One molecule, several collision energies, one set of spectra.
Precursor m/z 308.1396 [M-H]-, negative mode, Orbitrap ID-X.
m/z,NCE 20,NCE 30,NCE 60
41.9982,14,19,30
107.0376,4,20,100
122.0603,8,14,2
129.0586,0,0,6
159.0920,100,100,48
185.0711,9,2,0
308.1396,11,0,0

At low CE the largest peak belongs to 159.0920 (C10H11N2-); by high CE, 107.0376 (C6H5NO-) is largest.
fragments: 159.0920 C10H11N2-; 122.0603 C7H8NO-; 107.0376 C6H5NO-; 41.9982 CNO-
formula: C18H19N3O2
smiles: COc1ccccc1NC(=O)NCCc1c[nH]c2ccccc12
name: 1-[2-(1H-indol-3-yl)ethyl]-3-(2-methoxyphenyl)urea
